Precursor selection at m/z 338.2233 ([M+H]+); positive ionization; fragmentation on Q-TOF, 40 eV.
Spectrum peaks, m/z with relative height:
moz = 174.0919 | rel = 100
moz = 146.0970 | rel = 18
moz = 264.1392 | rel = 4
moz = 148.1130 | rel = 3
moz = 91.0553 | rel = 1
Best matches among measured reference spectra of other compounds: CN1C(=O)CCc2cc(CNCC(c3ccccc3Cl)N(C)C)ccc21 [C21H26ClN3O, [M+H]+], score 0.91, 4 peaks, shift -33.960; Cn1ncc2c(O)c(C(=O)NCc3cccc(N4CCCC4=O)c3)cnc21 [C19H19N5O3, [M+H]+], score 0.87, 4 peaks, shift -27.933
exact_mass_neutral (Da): 337.2154
Which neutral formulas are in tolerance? C21H27N3O (+1.8 ppm), C15H29F2N3O3 (-5.0 ppm), C17H33ClFNO2 (-7.0 ppm), C14H32N3O4P (+8.8 ppm); 17 CHNOPSFCl formulas within 10 ppm
From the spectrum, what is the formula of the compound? C21H27N3O
Which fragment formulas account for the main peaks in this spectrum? 264.1392 C18H18NO+; 174.0919 C11H12NO+; 146.0970 C10H12N+
double_bond_equivalents: 10
Annotation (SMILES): CN1C(=O)CCc2cc(CNCC(c3ccccc3)N(C)C)ccc21
